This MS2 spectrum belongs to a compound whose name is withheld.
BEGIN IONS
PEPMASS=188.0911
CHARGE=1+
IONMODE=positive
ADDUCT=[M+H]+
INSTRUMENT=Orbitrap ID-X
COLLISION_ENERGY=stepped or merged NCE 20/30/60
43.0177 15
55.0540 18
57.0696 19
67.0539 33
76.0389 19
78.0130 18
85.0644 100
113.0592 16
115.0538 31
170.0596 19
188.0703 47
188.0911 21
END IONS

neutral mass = 187.0845
precursor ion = C8H14NO4+
fragments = 85.0644 C5H9O+, 67.0539 C5H7+, 57.0696 C4H9+
diagnostic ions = 57.0696 = butyl cation
formula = C8H13NO4
rdbe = 3
groups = carboxylic acid, amide
smiles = O=C(O)CNC(=O)C1CCOCC1
